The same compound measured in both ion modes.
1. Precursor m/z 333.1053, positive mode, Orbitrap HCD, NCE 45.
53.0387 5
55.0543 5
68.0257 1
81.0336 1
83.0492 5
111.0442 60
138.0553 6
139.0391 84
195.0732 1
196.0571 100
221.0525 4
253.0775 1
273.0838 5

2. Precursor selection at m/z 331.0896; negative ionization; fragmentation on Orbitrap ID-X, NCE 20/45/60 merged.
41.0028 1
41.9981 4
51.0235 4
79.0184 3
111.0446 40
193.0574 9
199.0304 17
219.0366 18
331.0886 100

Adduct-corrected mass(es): 332.0980 from 333.1053 as [M+H]+, 332.0969 from 331.0896 as [M-H]-.
Which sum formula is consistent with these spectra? C17H14F2N2O3
Propose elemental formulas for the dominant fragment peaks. from the [M+H]+ precursor, 139.0391 C7H7O3+; 138.0553 C7H8NO2+; 111.0442 C6H7O2+; 55.0543 C4H7+; 53.0387 C4H5+
Elucidated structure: COCc1ccc(C(=O)Nc2cc(C)nc3c(F)cc(F)cc23)o1
Name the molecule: N-(6,8-difluoro-2-methylquinolin-4-yl)-5-(methoxymethyl)furan-2-carboxamide
